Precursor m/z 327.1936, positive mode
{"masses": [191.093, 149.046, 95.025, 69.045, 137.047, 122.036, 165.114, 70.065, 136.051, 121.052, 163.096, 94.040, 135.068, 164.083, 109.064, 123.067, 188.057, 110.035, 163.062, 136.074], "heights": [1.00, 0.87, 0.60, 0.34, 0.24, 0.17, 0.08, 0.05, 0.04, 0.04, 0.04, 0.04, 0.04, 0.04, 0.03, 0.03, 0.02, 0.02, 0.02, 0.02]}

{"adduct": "[M+H]+", "formula": "C17H22N6O", "diagnostic_ions": "70.065 = pyrrolinium (proline/pyrrolidine immonium)", "groups": "amide; pyrrolidine; pyrazole; pyrimidine", "smiles": "O=C(Nc1cncnc1N1CCCC1)c1ccn(C2CCCC2)n1", "instrument": "Bruker timsTOF Pro 2", "collision_energy": "60 eV", "ccs": "181.4"}
